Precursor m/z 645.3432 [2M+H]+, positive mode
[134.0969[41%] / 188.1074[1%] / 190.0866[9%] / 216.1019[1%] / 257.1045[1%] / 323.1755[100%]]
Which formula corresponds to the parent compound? C20H22N2O2. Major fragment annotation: 323.1755 C20H23N2O2+; 190.0866 C11H12NO2+; 134.0969 C9H12N+. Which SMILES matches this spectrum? Cc1ccccc1NC(=O)C1CC(=O)N(c2cccc(C)c2C)C1. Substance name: 1-(2,3-dimethylphenyl)-N-(2-methylphenyl)-5-oxopyrrolidine-3-carboxamide. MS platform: Bruker timsTOF Pro 2. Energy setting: 40 eV. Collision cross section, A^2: 259.7.
